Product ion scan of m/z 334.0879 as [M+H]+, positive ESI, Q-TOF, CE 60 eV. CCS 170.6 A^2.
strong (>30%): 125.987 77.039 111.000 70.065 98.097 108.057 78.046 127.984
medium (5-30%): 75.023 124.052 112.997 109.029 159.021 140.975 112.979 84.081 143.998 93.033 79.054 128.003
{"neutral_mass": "333.0802", "formula": "C14H20ClNO4S", "groups": "methoxy, sulfonamide, benzene ring, aryl chloride", "smiles": "COc1cc(S(=O)(=O)N2CCCCCC2)c(OC)cc1Cl"}
